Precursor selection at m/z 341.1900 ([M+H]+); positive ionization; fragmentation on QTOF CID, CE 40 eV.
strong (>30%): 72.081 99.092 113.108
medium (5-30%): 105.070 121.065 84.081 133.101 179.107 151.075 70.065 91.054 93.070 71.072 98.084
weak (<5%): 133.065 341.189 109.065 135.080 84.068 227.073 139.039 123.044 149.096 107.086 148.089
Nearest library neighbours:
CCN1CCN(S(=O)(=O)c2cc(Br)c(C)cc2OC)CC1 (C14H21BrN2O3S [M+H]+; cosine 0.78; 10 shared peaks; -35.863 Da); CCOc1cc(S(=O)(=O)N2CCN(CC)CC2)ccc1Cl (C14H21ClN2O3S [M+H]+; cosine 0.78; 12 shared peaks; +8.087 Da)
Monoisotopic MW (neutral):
340.1821
So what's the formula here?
C17H28N2O3S
Structure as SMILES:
CCN1CCN(S(=O)(=O)c2cc(C(C)C)c(C)cc2OC)CC1
